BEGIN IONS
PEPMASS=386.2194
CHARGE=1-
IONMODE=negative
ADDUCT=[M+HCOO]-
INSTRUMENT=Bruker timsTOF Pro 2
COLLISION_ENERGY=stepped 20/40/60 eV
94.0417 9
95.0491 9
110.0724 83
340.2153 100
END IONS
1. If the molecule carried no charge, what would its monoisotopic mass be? 341.2216
2. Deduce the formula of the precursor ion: C20H28N5O3-
3. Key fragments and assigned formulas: 340.2153 C19H26N5O-; 110.0724 C5H8N3-; 95.0491 C6H7O-; 94.0417 C4H4N3-
4. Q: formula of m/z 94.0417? C4H4N3-
5. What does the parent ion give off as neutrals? CH2O2 (formic acid from the adduct) to 340.2153
6. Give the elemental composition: C19H27N5O
7. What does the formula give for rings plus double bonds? 9
8. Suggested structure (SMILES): C(C)(C)c1nncn1CCNC(=O)C1CCCN1Cc1ccccc1
9. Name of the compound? 1-benzyl-N-{2-[3-(propan-2-yl)-4H-1,2,4-triazol-4-yl]ethyl}pyrrolidine-2-carboxamide
